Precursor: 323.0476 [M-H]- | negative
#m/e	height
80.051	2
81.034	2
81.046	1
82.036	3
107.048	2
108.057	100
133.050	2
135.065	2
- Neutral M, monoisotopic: 324.0545
- Top-ranked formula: C14H14Cl2N4O
- Exercise: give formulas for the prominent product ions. 108.057 C5H6N3-
- Anyone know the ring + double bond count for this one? 9
- Elucidated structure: N1(C(=O)c2ccc(C)c(Cl)c2Cl)CCC(c2nnc[nH]2)C1
- Instrument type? Bruker timsTOF Pro 2
- Which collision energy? 60 eV
- CCS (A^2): 175.4
